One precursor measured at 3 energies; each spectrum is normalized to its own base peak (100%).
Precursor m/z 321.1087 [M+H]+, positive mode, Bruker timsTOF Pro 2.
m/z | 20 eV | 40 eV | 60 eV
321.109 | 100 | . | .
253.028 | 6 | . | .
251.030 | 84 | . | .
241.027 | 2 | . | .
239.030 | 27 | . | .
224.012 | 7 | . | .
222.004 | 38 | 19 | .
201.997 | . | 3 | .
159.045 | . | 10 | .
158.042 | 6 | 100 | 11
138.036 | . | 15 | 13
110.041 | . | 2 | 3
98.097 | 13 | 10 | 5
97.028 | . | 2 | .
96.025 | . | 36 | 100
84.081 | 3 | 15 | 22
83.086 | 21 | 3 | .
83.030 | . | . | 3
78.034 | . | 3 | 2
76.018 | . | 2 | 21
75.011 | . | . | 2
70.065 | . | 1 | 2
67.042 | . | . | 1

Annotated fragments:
251.030 C8H9F2N2O3S+; 239.030 C7H9F2N2O3S+; 222.004 C7H6F2NO3S+; 158.042 C7H6F2NO+; 98.097 C6H12N+; 84.081 C5H10N+; 83.086 C6H11+; 76.018 C5H2N+
Suggest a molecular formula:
C13H18F2N2O3S
Tentative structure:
CC1CCCCN1S(=O)(=O)c1cccnc1OCC(F)F
